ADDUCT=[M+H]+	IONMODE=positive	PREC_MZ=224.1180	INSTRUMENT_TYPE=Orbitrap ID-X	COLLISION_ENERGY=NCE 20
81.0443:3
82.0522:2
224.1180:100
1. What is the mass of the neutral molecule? 223.1109
2. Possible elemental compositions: C14H13N3 (-1.0 ppm), C6H17N5O2S (+1.9 ppm)
3. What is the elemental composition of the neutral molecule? C14H13N3
4. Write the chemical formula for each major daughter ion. 81.0443 C4H5N2+
5. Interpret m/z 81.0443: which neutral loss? C10H9N
6. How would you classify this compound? Organoheterocyclic compounds / Imidazopyridines
7. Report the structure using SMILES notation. N#Cc1ccc(C2CCCc3cncn32)cc1
8. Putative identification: Fadrozole
